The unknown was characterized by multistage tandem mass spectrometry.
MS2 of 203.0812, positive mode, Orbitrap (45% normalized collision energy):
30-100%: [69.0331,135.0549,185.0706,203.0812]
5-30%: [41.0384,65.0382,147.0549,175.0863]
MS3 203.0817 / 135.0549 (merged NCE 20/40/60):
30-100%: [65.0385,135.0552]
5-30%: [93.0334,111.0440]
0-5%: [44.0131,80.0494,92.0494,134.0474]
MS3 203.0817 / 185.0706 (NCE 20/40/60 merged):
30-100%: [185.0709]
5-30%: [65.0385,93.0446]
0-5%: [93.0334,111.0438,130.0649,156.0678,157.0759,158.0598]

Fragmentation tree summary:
C11H11N2O2+, minus C4H4O gives C7H7N2O+
C11H11N2O2+, minus H2O gives C11H9N2O+
adduct: [M+H-H2O]+
formula: C11H12N2O3
smiles: O=C(O)CCCNc1nc2ccccc2o1
